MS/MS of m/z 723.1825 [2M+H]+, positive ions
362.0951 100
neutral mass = 361.0874
formula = C17H13F2N3O4
fragments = 362.0951 C17H14F2N3O4+
instrument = Bruker timsTOF Pro 2
collision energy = 20 eV
ccs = 255.9
